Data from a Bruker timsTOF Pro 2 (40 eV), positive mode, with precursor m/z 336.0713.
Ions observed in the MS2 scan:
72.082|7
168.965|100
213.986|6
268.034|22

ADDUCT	[M+H]+
FORMULA	C15H18BrN3O
SMILES	CC(CNC(=O)Cc1ccc(Br)cc1)Cn1ccnc1
NAME	2-(4-bromophenyl)-N-[3-(1H-imidazol-1-yl)-2-methylpropyl]acetamide
